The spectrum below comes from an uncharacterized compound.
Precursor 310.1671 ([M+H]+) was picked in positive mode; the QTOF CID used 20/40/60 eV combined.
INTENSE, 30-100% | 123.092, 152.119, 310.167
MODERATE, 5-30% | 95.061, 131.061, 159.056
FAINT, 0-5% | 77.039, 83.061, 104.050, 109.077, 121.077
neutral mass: 309.1590
formula: C17H19N5O
smiles: n1[nH]c2ccccc2c1CC(=O)N1CCC(c2nccn2C)C1
name: 2-(1H-indazol-3-yl)-1-[3-(1-methyl-1H-imidazol-2-yl)pyrrolidin-1-yl]ethan-1-one
